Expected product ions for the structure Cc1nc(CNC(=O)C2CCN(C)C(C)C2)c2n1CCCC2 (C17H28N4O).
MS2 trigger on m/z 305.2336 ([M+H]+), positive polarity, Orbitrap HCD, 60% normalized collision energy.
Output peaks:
<peaks>
55.0540   0.047 (C4H7+)
80.0491   0.020 (C5H6N+)
81.0694   0.079 (C6H9+)
91.0538   0.029 (C7H7+)
108.0803   0.066 (C7H10N+)
121.0755   0.024 (C7H9N2+)
140.1065   0.037 (C8H14NO+)
149.1068   1.000 (C9H13N2+)
</peaks>
